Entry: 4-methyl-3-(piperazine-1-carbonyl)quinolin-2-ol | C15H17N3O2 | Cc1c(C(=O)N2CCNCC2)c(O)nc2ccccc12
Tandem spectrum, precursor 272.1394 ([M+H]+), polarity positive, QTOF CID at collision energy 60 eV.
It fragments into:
130.0658	100	C9H8N+
103.0546	44
77.0390	15	C6H5+
115.0546	11
128.0502	8	C9H6N+
186.0554	8	C11H8NO2+
116.0503	3	C8H6N+
104.0497	2
140.0500	2	C10H6N+
